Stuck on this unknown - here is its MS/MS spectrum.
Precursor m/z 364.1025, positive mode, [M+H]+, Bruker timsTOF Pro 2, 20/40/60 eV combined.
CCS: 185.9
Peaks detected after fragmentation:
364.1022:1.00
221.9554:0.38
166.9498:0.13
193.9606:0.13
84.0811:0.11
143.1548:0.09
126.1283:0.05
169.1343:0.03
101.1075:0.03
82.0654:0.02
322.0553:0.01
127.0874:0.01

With [M+H]+ as the ion type, we get M = 364.1025 - 1.0073 = 363.0952.
Elemental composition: C17H22BrN3O, +1.7 ppm, RDBE 8.
Explained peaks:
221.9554 C9H5BrNO+, loss of C8H18N2
193.9606 C8H5BrN+, loss of C9H18N2O
169.1343 C9H17N2O+, loss of C8H6BrN
143.1548 C8H19N2+, loss of C9H4BrNO
126.1283 C8H16N+, loss of C9H7BrN2O
84.0811 C5H10N+, loss of C12H13BrN2O
Formula C17H22BrN3O - structure CC1CN(C(C)C)CC1NC(=O)c1cc2ccc(Br)cc2[nH]1.
